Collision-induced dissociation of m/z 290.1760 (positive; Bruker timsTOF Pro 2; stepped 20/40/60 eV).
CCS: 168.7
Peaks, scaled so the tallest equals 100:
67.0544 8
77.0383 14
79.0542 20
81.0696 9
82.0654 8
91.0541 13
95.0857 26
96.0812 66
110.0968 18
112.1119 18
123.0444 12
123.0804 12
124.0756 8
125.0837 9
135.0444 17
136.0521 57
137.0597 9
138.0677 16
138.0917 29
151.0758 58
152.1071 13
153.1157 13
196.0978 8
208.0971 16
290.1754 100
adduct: [M+H-H2O]+
precursor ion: C17H24NO3+
formula: C17H25NO4
groups: amide, alcohol, methoxy, benzene ring
smiles: COc1cc(C)ccc1OCC(=O)N1CCCC(C)(O)CC1
